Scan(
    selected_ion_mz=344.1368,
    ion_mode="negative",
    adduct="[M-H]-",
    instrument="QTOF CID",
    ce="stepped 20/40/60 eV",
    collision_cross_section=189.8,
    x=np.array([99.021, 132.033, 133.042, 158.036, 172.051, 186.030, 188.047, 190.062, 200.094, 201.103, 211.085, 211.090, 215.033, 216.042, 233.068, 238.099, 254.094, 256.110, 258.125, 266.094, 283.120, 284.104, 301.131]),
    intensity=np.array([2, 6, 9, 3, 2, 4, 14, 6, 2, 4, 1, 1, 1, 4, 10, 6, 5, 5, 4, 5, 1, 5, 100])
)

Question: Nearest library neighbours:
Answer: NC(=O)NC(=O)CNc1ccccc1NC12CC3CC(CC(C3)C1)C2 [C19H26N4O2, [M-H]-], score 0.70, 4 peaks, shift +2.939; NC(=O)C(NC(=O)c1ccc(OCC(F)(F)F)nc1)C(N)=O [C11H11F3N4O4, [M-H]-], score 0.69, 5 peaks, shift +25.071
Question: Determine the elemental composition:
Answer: C16H19N5O4
Question: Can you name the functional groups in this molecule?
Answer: amide, benzene ring, imidazole
Question: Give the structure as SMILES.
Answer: NC(=O)C(NC(=O)c1ccc2c(c1)[nH]c(=O)n2C1CCCC1)C(N)=O
